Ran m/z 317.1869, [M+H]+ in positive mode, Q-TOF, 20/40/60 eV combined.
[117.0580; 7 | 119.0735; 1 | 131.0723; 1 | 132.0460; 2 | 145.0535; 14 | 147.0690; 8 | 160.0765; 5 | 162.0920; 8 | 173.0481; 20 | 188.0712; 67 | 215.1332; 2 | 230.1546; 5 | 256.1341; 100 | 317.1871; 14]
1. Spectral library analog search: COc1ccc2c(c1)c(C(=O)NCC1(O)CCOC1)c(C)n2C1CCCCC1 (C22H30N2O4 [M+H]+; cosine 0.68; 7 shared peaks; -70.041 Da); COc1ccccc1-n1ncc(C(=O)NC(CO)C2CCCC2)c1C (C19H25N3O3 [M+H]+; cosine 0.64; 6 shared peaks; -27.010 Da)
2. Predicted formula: C18H24N2O3
3. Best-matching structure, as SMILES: COc1ccc2c(c1)c(C(=O)NCCO)c(C)n2C1CCCC1
4. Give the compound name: 1-cyclopentyl-N-(2-hydroxyethyl)-5-methoxy-2-methyl-1H-indole-3-carboxamide
